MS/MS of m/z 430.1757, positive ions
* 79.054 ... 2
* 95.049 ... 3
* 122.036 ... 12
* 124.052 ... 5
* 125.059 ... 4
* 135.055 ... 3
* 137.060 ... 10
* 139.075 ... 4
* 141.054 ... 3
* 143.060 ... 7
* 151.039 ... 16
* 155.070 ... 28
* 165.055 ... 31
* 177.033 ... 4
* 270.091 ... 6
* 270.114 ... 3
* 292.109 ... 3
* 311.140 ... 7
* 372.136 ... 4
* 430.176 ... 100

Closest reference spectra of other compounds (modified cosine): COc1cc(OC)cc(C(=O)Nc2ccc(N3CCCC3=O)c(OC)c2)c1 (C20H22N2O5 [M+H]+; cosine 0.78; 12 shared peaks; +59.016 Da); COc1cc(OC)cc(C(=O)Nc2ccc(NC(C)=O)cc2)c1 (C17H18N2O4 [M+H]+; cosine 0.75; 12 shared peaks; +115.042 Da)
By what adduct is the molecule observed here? [M+H]+
State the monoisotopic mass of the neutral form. 429.1689
Best-fit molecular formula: C25H23N3O4
Product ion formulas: 165.055 C9H9O3+; 151.039 C8H7O3+; 137.060 C8H9O2+
Identify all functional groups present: amide; methoxy; benzene ring; pyrimidine
Inferred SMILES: COc1cc(OC)cc(C(=O)Nc2ccc(-n3c(C)nc4ccccc4c3=O)cc2C)c1
Instrument: Orbitrap ID-X
CE: merged NCE 20/60
